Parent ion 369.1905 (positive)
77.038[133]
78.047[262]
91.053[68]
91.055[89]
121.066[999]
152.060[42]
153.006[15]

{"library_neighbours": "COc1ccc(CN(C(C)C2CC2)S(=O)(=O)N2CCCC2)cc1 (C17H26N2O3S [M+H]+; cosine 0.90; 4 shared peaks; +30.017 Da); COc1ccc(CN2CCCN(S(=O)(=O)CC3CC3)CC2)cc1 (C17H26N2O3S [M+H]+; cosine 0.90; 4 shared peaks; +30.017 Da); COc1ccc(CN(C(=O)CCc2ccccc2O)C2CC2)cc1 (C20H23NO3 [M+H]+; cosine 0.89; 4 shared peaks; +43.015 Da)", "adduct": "[M+Na]+", "formula": "C18H26N4O3", "fragments": "121.066 C8H9O+; 91.055 C7H7+; 78.047 C6H6+; 77.038 C6H5+", "diagnostic_ions": "121.066 = methoxybenzyl; 91.055 = benzyl/tropylium; 77.038 = phenyl", "name": "1-[(4-methoxyphenyl)methyl]-1-methyl-3-{3-[3-(propan-2-yl)-1,2,4-oxadiazol-5-yl]propyl}urea", "smiles": "COc1ccc(CN(C)C(=O)NCCCc2nc(C(C)C)no2)cc1", "instrument": "Bruker timsTOF Pro 2", "collision_energy": "60 eV", "ccs": "182.7"}
